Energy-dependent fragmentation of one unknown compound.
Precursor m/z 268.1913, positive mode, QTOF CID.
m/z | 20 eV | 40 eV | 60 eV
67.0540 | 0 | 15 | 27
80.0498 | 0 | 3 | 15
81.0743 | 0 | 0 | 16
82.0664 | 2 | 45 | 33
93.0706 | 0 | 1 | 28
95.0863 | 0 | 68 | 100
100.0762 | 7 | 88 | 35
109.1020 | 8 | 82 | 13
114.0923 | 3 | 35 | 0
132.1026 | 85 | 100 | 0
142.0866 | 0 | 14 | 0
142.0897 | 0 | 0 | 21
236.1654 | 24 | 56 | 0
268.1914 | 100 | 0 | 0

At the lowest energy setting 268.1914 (C15H26NO3+) is the base peak; at the highest, 95.0863 (C7H11+) is.
Q: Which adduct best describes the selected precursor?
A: [M+H]+
Q: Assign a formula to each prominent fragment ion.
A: 236.1654 C14H22NO2+; 142.0866 C7H12NO2+; 132.1026 C6H14NO2+; 114.0923 C6H12NO+; 109.1020 C8H13+; 100.0762 C5H10NO+; 95.0863 C7H11+; 93.0706 C7H9+
Q: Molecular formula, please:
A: C15H25NO3
Q: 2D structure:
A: COCC1CC(O)CN1C(=O)CC1CC2CCC1C2
